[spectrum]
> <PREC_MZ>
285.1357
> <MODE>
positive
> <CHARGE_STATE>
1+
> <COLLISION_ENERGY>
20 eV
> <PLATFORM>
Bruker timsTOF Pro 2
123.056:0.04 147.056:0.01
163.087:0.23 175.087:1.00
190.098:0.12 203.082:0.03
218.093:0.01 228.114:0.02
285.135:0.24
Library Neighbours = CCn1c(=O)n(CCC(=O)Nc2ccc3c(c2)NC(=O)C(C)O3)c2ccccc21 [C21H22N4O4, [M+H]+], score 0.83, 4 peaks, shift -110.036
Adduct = [M+H]+
Neutral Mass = 284.1273
Formula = C15H16N4O2
Fragments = 175.087 C10H11N2O+, 163.087 C9H11N2O+, 123.056 C6H7N2O+
Smiles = CCn1c(=O)n(Cc2nc(C3CC3)no2)c2ccccc21
